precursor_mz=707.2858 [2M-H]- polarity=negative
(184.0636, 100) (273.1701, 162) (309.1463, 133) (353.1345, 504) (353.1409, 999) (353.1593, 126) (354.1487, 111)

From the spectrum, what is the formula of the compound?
C16H23ClN4O3
Instrument:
Bruker timsTOF Pro 2
Which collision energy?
stepped 20/40 eV
Collision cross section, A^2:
254.6
